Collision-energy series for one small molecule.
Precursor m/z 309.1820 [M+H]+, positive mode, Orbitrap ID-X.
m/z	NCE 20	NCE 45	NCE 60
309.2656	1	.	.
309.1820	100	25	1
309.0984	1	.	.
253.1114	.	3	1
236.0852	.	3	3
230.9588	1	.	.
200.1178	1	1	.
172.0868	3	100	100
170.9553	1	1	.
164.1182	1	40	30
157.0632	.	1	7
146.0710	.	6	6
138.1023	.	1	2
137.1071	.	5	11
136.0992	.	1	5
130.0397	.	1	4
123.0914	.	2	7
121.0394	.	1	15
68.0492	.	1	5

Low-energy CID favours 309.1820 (C17H21N6+), whereas high-energy CID favours 172.0868 (C10H10N3+).
fragments: 172.0868 C10H10N3+, 164.1182 C9H14N3+
formula: C17H20N6
smiles: CCc1cc(N2CCN(c3cc(C#N)ccn3)CC2)nc(C)n1
